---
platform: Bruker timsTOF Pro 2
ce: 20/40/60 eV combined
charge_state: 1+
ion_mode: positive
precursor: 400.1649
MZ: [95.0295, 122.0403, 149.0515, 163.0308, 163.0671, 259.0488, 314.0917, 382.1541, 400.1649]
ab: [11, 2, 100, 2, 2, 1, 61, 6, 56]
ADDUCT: [M+H]+
NEUTRAL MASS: 399.1570
FORMULA: C19H21F4N3O2
FRAGMENTS: 314.0917 C14H12F4N3O+; 149.0515 C8H6FN2+; 95.0295 C6H4F+
SMILES: OC1(CCN2CCC(c3nc(-c4cccc(F)c4)no3)(C(F)(F)F)C2)CCC1
